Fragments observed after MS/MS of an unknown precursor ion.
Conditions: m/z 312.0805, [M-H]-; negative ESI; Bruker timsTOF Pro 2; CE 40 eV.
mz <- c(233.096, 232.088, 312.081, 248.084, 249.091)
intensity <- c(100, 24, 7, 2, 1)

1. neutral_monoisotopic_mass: 313.0885
2. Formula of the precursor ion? C16H14N3O2S-
3. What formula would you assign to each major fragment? 233.096 C15H11N3-; 232.088 C15H10N3-
4. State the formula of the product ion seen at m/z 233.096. C15H11N3-
5. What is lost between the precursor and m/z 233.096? CH3O2S
6. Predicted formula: C16H15N3O2S
7. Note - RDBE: 11
8. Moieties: sulfone; aniline nitrogen; benzene ring; pyrimidine
9. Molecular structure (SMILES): Cc1cccc(Nc2ncnc3ccc(S(C)(=O)=O)cc23)c1
